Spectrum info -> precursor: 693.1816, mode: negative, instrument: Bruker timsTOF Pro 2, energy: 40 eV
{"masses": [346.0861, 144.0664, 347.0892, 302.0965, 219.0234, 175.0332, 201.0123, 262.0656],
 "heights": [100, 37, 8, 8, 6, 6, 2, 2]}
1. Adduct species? [2M-H]-
2. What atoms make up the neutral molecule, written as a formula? C16H17N3O4S
3. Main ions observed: 219.0234 C10H7N2O2S-, 144.0664 C6H10NO3-
4. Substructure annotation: carboxylic acid; amide; pyridine; morpholine; thiazole
5. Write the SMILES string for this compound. O=C(O)CC1CN(C(=O)Cc2csc(-c3cccnc3)n2)CCO1
